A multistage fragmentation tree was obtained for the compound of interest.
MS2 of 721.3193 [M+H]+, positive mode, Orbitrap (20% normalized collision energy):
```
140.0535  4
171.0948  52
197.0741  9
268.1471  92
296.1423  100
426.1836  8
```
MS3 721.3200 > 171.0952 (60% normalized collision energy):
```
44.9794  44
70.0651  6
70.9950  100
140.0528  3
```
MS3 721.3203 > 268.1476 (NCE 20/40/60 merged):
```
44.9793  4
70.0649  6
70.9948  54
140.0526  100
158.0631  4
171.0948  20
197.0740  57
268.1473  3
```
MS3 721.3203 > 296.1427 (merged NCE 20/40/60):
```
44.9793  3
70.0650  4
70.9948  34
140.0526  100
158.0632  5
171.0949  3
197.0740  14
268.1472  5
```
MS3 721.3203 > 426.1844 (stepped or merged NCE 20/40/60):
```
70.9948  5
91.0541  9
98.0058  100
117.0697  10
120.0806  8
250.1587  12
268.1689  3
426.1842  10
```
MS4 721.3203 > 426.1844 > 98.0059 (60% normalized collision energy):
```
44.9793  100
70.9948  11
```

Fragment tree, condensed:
C37H49N6O5S2+ -(C29H34N4O5S)-> C8H15N2S+
C37H49N6O5S2+ -(C24H27N3O4S)-> C13H22N3OS+
C37H49N6O5S2+ -(C23H27N3O3S)-> C14H22N3O2S+
C37H49N6O5S2+ -(C14H21N3O2S)-> C23H28N3O3S+ -(C19H24N2O3)-> C4H4NS+
{"formula": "C37H48N6O5S2", "name": "ritonavir", "smiles": "C(Cc1ccccc1)(CC(O)C(Cc1ccccc1)NC(=O)OCc1cncs1)NC(=O)C(NC(=O)N(C)Cc1csc(C(C)C)n1)C(C)C"}
